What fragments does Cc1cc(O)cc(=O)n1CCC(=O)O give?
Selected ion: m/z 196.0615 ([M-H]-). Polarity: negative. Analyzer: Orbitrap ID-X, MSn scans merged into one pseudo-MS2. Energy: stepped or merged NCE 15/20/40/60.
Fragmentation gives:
#m/z | Int. | Ion
41.003 | 50 | C2HO-
65.998 | 3 | 
80.050 | 46 | C5H6N-
82.030 | 24 | C4H4NO-
124.040 | 100 | C6H6NO2-
196.061 | 6 | C9H10NO4-
